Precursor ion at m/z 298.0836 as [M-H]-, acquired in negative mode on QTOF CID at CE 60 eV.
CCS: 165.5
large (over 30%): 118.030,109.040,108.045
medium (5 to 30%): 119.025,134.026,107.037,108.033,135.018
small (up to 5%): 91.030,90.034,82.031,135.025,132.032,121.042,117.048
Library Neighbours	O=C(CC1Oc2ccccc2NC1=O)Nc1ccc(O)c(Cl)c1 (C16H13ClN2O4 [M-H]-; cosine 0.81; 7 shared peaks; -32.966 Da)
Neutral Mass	299.0906
Formula	C15H13N3O4
Precursor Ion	C15H12N3O4-
Smiles	O=C(CC1Oc2ccccc2NC1=O)Nc1cccnc1O
